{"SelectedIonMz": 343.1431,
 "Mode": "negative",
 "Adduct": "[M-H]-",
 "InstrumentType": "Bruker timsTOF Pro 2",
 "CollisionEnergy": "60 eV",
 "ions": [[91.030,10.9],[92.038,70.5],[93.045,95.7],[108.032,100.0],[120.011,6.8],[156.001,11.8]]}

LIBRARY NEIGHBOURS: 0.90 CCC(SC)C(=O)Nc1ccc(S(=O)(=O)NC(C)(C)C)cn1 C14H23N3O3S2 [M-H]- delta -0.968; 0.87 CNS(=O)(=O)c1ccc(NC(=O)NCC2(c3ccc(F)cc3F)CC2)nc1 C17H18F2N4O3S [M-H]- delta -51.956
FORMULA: C14H24N4O4S
RDBE: 5
SMILES: N(C(C)(C)C)S(=O)(=O)c1ccc(NC(=O)NC(CC)CO)nc1
